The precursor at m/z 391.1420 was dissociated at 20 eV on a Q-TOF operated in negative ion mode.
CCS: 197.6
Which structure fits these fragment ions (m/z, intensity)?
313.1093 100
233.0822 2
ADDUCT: [M+HCOO]-
CANDIDATE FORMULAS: C11H27ClN4O4S (-1.0 ppm), C20H18N4O2 (+2.4 ppm), C11H24ClFN4O5 (+5.4 ppm), C17H24F2O3S (+6.9 ppm); 71 CHNOPSFCl formulas within 10 ppm
FORMULA: C20H18N4O2
PRECURSOR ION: C21H19N4O4-
GROUPS: amide; methoxy; nitrile; benzene ring; pyrazole
SMILES: COc1ccccc1-c1nn(C)cc1C(=O)NCc1cccc(C#N)c1
